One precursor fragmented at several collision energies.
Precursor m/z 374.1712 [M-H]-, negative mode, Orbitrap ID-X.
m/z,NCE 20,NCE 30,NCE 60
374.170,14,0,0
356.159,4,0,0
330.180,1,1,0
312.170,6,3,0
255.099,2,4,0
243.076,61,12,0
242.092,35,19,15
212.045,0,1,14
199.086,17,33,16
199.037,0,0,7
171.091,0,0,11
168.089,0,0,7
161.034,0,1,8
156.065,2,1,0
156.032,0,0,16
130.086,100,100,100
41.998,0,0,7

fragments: 243.076 C13H11N2O3-; 242.092 C13H12N3O2-; 130.086 C6H12NO2-
formula: C19H25N3O5
class: Organic acids and derivatives > Carboxylic acids and derivatives
smiles: CCC(C)C(NC(=O)C(C(C)C)n1c(=O)[nH]c2ccccc2c1=O)C(=O)O
name: EiM07-17671
